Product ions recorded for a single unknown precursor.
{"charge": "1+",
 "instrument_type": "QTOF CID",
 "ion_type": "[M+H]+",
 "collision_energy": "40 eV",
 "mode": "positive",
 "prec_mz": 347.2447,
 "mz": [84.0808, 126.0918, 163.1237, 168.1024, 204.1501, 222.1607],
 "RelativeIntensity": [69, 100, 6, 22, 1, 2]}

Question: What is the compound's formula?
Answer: C19H30N4O2
Question: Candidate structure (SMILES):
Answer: CC(=O)N1CCCCC1CC(=O)N1CCCC1c1c(C)nn(C)c1C
